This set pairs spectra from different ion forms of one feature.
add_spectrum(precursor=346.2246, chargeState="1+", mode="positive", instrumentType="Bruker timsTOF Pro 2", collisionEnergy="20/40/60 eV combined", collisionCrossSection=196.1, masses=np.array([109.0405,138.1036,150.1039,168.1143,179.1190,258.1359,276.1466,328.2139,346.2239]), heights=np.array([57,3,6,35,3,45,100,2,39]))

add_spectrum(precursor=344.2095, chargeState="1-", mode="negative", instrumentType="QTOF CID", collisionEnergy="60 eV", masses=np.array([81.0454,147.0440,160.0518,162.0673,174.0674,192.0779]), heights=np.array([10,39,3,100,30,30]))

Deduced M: 345.2173 from 346.2246 as [M+H]+; 345.2168 from 344.2095 as [M-H]-.
{"formula": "C18H27N5O2", "fragments": "from the [M-H]- precursor, 192.0779 C9H10N3O2-, 174.0674 C9H8N3O-, 162.0673 C8H8N3O-, 81.0454 C4H5N2-", "smiles": "CCC(CC)n1nc(C)cc1C(=O)Nc1cc(C2CCOCC2)[nH]n1"}
